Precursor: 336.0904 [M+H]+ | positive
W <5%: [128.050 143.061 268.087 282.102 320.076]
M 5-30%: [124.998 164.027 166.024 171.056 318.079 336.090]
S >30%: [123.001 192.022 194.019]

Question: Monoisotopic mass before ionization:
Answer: 335.0825
Question: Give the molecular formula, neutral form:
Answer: C19H14ClN3O
Question: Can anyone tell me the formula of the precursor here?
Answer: C19H15ClN3O+
Question: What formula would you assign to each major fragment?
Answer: 192.022 C10H7ClNO+, 171.056 C10H7N2O+, 164.027 C9H7ClN+
Question: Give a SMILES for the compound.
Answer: Cn1c(C(=O)Nc2cccc3cccnc23)c(Cl)c2ccccc21
Question: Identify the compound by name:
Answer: 3-chloro-1-methyl-N-(quinolin-8-yl)-1H-indole-2-carboxamide
Question: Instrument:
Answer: Bruker timsTOF Pro 2
Question: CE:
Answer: 20/40/60 eV combined
Question: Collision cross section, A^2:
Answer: 174.8
